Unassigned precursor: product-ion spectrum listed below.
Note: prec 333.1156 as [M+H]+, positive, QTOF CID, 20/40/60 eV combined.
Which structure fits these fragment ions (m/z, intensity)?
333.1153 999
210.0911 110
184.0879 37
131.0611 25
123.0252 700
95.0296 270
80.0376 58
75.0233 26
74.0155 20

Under [M+H]+, neutral M equals 333.1156 - 1.0073 = 332.1083 Da.
Mass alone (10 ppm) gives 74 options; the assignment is C19H13FN4O, error +3.0 ppm, RDBE 15.
Explained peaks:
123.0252 C7H4FO+, loss of C12H10N4
95.0296 C6H4F+, loss of C13H10N4O
The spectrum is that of 4-fluoro-N-{2-phenylimidazo[1,2-a]pyrimidin-3-yl}benzamide, C19H13FN4O, SMILES O=C(Nc1c(-c2ccccc2)nc2ncccn12)c1ccc(F)cc1.
